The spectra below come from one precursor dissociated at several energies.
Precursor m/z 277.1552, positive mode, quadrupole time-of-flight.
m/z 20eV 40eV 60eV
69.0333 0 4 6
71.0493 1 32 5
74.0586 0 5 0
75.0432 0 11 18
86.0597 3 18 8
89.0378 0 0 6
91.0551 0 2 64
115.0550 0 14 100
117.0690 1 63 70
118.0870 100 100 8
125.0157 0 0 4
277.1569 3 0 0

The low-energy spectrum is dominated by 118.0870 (C5H12NO2+), the high-energy spectrum by 115.0550 (C9H7+).
adduct	[M+H]+
fragments	118.0870 C5H12NO2+, 115.0550 C9H7+, 91.0551 C7H7+, 86.0597 C4H8NO+, 71.0493 C4H7O+
formula	C15H20N2O3
name	rac-1-(2,3-dihydro-1H-inden-2-yl)-3-[(3R,4R)-4-methoxyoxolan-3-yl]urea
smiles	COC1COCC1NC(=O)NC1Cc2ccccc2C1
